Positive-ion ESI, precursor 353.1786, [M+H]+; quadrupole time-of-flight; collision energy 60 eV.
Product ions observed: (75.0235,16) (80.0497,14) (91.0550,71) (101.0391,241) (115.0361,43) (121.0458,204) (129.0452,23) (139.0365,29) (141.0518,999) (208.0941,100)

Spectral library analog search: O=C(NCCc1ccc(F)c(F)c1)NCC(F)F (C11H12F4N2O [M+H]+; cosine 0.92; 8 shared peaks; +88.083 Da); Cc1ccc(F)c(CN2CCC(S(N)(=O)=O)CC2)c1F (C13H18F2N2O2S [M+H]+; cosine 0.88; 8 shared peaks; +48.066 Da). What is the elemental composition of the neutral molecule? C17H22F2N4O2. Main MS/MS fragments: 208.0941 C12H12F2N+, 141.0518 C8H7F2+, 115.0361 C6H5F2+, 101.0391 C8H5+. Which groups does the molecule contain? methoxy; tertiary amine; benzene ring; pyrrolidine; aryl fluoride. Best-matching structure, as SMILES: CCn1c(C2CC(OC)CN2CCc2ccc(F)c(F)c2)n[nH]c1=O.
